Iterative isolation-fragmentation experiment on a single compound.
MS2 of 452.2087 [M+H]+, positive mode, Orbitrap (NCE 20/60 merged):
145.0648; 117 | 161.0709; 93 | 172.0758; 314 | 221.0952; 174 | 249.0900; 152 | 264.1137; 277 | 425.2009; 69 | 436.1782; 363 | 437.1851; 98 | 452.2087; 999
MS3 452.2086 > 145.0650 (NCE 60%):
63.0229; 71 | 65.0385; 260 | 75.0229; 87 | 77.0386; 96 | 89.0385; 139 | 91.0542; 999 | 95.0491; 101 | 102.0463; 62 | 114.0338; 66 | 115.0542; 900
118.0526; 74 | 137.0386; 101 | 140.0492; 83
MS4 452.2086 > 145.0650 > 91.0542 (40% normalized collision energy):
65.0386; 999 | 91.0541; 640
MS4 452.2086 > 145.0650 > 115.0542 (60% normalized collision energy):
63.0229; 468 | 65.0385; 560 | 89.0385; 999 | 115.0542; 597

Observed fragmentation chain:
C27H26N5O2+ -(C17H17N5O)-> C10H9O+ -(C3H2O)-> C7H7+
C27H26N5O2+ -(C17H17N5O)-> C10H9O+ -(CH2O)-> C9H7+
- Which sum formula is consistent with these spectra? C27H25N5O2
- Predicted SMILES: COc1ccc2c(Nc3cc(NC(=O)c4cccc(C(C)(C)C#N)c4)ccc3C)ncnc2c1
